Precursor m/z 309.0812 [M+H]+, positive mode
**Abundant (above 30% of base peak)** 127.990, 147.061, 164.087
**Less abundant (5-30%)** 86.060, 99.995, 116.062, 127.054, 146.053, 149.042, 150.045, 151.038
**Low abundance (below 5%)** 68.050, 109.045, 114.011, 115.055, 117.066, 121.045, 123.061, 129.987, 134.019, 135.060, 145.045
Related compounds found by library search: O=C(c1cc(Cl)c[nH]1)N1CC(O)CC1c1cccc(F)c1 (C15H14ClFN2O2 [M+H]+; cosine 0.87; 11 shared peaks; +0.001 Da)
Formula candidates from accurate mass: C14H19Cl2FO2 (-2.2 ppm), C15H14ClFN2O2 (+3.7 ppm), C15H16O5S (+6.7 ppm), C14H22Cl2OS (-9.5 ppm); 65 CHNOPSFCl formulas within 10 ppm
Proposed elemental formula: C15H14ClFN2O2
Peak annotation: 164.087 C10H11FN+, 147.061 C10H8F+, 127.990 C5H3ClNO+
Hallmark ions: 109.045 = fluorobenzyl
Structure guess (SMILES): O=C(c1cc(Cl)c[nH]1)N1CC(O)CC1c1ccc(F)cc1
Instrument: Bruker timsTOF Pro 2
Energy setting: 40 eV
CCS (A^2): 168.7
